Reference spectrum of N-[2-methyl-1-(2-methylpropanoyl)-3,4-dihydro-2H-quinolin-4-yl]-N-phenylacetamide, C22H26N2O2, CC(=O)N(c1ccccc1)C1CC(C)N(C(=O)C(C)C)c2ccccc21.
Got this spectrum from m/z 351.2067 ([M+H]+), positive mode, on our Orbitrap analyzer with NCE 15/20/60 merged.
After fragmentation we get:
mz_array: [41.0384, 43.0542, 118.0648, 129.0695, 131.0726, 144.0805, 146.0961, 147.0800, 156.0804, 198.1276, 216.1385]
intensity_array: [0.03, 0.03, 0.04, 0.03, 0.08, 0.03, 0.55, 0.02, 0.06, 0.04, 1.00]
ion: ["C3H5+", "C3H7+", "C8H8N+", "C10H9+", "C9H9N+", "C10H10N+", "C10H12N+", "C10H11O+", "C11H10N+", "C14H16N+", "C14H18NO+"]
